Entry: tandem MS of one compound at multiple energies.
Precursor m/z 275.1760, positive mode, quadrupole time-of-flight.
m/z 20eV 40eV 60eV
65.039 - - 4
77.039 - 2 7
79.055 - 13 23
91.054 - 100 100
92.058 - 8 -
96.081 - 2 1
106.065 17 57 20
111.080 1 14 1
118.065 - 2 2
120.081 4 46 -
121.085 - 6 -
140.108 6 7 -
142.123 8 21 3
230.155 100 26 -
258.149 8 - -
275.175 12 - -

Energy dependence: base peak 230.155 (C15H20NO+) at low CE -> 91.054 (C7H7+) at high CE.
adduct: [M+H]+
fragments: 230.155 C15H20NO+; 142.123 C8H16NO+; 120.081 C8H10N+; 111.080 C7H11O+; 106.065 C7H8N+; 91.054 C7H7+; 79.055 C6H7+
formula: C16H22N2O2
smiles: NC(C(=O)N1CCC2OCCCC2C1)c1ccccc1
